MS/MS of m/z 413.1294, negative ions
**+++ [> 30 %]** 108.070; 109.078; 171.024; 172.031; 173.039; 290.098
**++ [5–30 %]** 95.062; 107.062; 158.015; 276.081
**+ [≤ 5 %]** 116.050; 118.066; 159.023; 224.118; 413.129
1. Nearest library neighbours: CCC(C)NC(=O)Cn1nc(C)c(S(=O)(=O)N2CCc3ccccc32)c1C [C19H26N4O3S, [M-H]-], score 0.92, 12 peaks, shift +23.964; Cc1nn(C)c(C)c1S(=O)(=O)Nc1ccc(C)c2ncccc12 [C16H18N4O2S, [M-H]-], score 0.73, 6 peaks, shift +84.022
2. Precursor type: [M-H]-
3. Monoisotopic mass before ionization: 414.1362
4. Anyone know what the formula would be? C20H22N4O4S
5. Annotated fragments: 290.098 C14H16N3O2S-; 173.039 C6H9N2O2S-; 172.031 C6H8N2O2S-; 171.024 C6H7N2O2S-; 108.070 C6H8N2-
6. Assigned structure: Cc1nn(CC(=O)NCc2ccco2)c(C)c1S(=O)(=O)N1CCc2ccccc21
7. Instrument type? Bruker timsTOF Pro 2
8. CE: 40 eV
9. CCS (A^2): 190.5
